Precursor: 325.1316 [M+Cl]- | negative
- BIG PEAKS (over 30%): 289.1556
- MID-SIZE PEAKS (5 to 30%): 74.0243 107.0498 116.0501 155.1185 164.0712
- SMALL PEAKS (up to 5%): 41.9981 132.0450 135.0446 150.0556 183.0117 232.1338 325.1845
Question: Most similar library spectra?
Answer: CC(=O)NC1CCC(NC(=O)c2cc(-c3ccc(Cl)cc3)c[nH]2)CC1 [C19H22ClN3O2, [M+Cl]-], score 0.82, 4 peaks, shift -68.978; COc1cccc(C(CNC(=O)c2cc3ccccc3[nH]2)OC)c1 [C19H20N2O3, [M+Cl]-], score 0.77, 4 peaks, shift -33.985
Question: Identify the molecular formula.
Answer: C16H22N2O3
Question: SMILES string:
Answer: Cc1ccc(O)c(C(=O)NCC(=O)NC2CCCCC2)c1
Question: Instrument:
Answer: Orbitrap ID-X
Question: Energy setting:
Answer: merged NCE 15/20/60
